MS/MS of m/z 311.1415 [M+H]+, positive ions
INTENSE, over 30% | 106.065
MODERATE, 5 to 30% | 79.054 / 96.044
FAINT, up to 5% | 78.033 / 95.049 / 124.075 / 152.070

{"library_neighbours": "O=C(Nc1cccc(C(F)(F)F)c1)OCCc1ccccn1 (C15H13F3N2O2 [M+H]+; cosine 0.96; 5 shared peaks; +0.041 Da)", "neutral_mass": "310.1351", "candidate_formulas": "C10H23ClN6OS (-0.1 ppm), C16H23O4P (+2.7 ppm), C15H22N2O3S (-2.9 ppm), C13H16F2N6O (-3.7 ppm); 18 CHNOPSFCl formulas within 5 ppm", "formula": "C15H22N2O3S", "fragments": "124.075 C7H10NO+; 106.065 C7H8N+; 96.044 C5H6NO+; 79.054 C6H7+", "groups": "amide; sulfone; pyridine", "smiles": "O=S(C)(=O)C1CCCN(C(=O)c2ncccc2CC)CC1", "instrument": "Orbitrap ID-X", "collision_energy": "NCE 60"}
